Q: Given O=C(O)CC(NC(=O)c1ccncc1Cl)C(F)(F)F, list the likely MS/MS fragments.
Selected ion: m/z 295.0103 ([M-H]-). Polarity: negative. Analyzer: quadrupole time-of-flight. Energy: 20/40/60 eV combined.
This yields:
m/z 95.011 (4) C3H2F3-; m/z 111.996 (5) C5H3ClN-; m/z 139.001 (16) C4H2F3O2-; m/z 155.002 (28) C6H4ClN2O-; m/z 231.015 (100) C9H6ClF2N2O-; m/z 275.003 (2) C10H6ClF2N2O3-; m/z 295.011 (50) C10H7ClF3N2O3-
